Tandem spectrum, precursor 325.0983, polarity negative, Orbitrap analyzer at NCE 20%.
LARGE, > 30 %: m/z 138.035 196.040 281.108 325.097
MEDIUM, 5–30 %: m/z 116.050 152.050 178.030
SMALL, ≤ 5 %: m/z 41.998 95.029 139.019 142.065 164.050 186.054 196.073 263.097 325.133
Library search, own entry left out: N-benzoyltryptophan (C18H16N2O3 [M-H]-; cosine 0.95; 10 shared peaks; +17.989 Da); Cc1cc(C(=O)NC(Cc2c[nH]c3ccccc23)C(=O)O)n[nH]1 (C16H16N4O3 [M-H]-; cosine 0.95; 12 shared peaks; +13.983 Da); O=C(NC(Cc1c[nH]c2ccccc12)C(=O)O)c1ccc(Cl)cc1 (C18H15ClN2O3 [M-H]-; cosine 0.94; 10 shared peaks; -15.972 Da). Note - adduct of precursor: [M-H]-. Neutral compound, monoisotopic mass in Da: 326.1067. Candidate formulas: C14H24Cl2O4 (+1.3 ppm), C13H24ClO5P (+1.8 ppm), C14H14N8S (-2.0 ppm), C18H15FN2O3 (-3.4 ppm), C12H20ClFN2O5 (+3.4 ppm); 33 CHNOPSFCl formulas within 5 ppm. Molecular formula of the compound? C18H15FN2O3. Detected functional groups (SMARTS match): carboxylic acid, amide, benzene ring, indole, aryl fluoride. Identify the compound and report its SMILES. O=C(NC(Cc1c[nH]c2ccccc12)C(=O)O)c1ccc(F)cc1.
